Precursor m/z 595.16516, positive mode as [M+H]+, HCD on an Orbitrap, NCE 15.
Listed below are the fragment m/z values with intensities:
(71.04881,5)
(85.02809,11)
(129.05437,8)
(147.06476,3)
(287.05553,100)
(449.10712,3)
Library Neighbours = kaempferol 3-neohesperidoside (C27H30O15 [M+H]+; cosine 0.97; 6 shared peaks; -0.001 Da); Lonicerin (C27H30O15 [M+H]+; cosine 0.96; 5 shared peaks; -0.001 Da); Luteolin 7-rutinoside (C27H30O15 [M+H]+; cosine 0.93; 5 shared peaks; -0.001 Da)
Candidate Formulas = C18H27ClF4N8O8 (+0.4 ppm), C27H30O15 (-1.0 ppm), C28H25F3N8S2 (-2.8 ppm), C22H25Cl2F5N10 (+3.0 ppm); 459 CHNOPSFCl formulas within 5 ppm
Formula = C27H30O15
Rdbe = 13
Name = Nicotiflorin
Smiles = CC1OC(OCC2OC(Oc3c(-c4ccc(O)cc4)oc4cc(O)cc(O)c4c3=O)C(O)C(O)C2O)C(O)C(O)C1O
Reported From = Ginkgo biloba, Camellia sinensis, among others
